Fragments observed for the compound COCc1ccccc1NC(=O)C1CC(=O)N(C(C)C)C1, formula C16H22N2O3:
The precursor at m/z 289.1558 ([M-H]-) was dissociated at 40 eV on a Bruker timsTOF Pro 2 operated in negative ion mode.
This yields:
Tall (> 30 %)	289.1555 132.0460 131.0388 112.0763
Medium (5–30 %)	218.0817 217.0811 215.1170 190.0879 186.0564 168.0454 142.0658 140.0493 136.0756 104.0490 92.0502 77.0406
CCS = 184.4
